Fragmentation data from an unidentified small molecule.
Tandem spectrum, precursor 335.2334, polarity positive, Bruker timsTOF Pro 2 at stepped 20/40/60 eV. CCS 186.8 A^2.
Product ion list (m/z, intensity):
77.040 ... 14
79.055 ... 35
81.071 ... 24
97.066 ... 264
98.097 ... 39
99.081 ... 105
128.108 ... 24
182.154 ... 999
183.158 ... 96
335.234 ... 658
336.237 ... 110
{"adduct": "[M+H]+", "formula": "C19H30N2O3", "smiles": "COc1cc(NC2CCN(CC3CCOCC3)CC2)cc(OC)c1", "name": "N-(3,5-dimethoxyphenyl)-1-[(oxan-4-yl)methyl]piperidin-4-amine"}
